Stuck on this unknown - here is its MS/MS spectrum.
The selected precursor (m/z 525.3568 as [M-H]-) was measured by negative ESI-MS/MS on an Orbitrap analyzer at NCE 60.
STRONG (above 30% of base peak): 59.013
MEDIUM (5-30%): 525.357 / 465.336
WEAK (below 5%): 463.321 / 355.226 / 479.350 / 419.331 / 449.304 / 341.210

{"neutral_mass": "526.3658", "neutral_losses": "C2H4O2 (acetic acid) to 465.336", "diagnostic_ions": "59.013 = acetate or sugar cross-ring ion", "formula": "C33H50O5", "rdbe": "9", "groups": "carboxylic acid, ester, alcohol, steroid-type tetracycle", "smiles": "C=C(CCC(C(=O)O)C1C(O)CC2(C)C3=CCC4C(C)(CCC(OC(C)=O)C4(C)C)C3=CCC12C)C(C)C", "name": "dehydropachymic acid", "main_family": "Polyporaceae"}
